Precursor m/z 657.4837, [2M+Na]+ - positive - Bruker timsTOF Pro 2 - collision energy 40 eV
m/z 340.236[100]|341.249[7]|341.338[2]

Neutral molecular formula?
C19H31N3O
Formula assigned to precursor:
C38H62N6NaO2+
For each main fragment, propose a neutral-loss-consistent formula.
340.236 C19H31N3NaO+
